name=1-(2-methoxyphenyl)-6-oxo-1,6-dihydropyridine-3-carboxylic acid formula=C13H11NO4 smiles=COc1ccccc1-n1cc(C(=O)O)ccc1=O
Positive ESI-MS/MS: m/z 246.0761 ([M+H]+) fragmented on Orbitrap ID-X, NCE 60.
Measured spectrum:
m/z 79.0541,"8" | 95.0490,"14" | 107.0491,"9" | 134.0600,"10" | 157.0521,"84" | 170.0601,"11" | 172.0757,"10" | 185.0471,"100" | 186.0550,"21" | 187.0627,"9" | 213.0420,"14" | 214.0499,"38".
